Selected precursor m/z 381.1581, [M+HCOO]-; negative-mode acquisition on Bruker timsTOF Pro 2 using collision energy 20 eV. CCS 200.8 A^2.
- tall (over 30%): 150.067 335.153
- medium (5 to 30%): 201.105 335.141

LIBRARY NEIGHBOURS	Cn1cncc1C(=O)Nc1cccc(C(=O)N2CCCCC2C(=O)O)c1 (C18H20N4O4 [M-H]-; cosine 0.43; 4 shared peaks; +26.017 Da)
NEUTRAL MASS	336.1586
CANDIDATE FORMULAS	C16H29FO2S2 (+1.8 ppm), C19H20N4O2 (+3.8 ppm), C11H21F5N4O2 (+4.3 ppm); 41 CHNOPSFCl formulas within 10 ppm
FORMULA	C19H20N4O2
FRAGMENTS	335.153 C19H19N4O2-, 201.105 C12H13N2O-, 150.067 C7H8N3O-
GROUPS	urea; benzene ring; pyridine
SMILES	Cc1ccc(-c2nc(CCNC(=O)NCc3cccnc3)co2)cc1
